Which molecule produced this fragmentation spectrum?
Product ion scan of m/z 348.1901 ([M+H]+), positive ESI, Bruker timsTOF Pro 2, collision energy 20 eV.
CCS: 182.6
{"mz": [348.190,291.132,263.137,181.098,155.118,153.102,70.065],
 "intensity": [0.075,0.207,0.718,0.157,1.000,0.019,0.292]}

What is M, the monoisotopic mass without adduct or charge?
347.1821
PRECURSOR_FORMULA:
C16H25F3N3O2+
Which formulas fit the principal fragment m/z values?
291.132 C13H18F3N2O2+, 263.137 C12H18F3N2O+, 181.098 C9H13N2O2+, 155.118 C8H15N2O+, 70.065 C4H8N+
What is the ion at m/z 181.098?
C9H13N2O2+
Precursor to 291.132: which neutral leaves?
C3H7N
Which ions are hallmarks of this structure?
70.065 = pyrrolinium (proline/pyrrolidine immonium)
What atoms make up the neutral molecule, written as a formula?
C16H24F3N3O2
How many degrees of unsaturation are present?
5
functional_groups:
amide, urea, pyrrolidine, trifluoromethyl
Canonical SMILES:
O=C(NC1CC1)C1CCCN1C(=O)NC(C1CCCC1)C(F)(F)F
